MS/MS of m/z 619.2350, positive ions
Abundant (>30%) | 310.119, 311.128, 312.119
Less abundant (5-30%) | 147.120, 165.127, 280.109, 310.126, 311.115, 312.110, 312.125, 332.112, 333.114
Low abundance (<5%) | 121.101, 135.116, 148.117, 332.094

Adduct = [2M+H]+
Formula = C16H20ClNO3
Precursor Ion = C32H41Cl2N2O6+
Smiles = O=C(c1ccoc1Cl)N1CC2(CCC2)C1C1CCOCC1
Instrument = Bruker timsTOF Pro 2
Collision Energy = 20 eV
Ccs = 236.7
